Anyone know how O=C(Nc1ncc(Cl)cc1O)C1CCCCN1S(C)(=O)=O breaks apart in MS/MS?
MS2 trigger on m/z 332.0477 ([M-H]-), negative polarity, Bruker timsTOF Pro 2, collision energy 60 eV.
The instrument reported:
- picco 143.0013: 100 C5H4ClN2O-
- picco 168.9816: 75 C6H2ClN2O2-
- picco 78.9869: 43 CH3O2S-
- picco 63.9633: 21 O2S-
- picco 152.0015: 21 C6H3ClN3-
- picco 133.0040: 14 C6HN2O2-
- picco 107.0253: 14 C5H3N2O-
- picco 155.0021: 11 C6H4ClN2O-
- picco 141.9934: 8
- picco 152.9866: 6 C6H2ClN2O-
- picco 117.0089: 5 C6HN2O-
- picco 89.9984: 5 C5NO-
- picco 181.0169: 4 C8H6ClN2O-
- picco 206.0130: 4 C9H5ClN3O-
- picco 209.0481: 2 C10H10ClN2O-
